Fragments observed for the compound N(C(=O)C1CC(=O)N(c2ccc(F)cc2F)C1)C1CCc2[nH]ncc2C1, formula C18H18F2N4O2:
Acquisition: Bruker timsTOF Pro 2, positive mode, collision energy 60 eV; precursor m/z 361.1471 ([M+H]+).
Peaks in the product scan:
77.0390 / 8 = C6H5+, 80.0500 / 6 = C5H6N+, 81.0448 / 5 = C4H5N2+, 81.0574 / 4, 94.0658 / 26, 95.0296 / 10 = C6H4F+, 104.0506 / 5, 106.0543 / 2, 119.0614 / 2, 121.0771 / 100, 142.0474 / 42 = C7H6F2N+
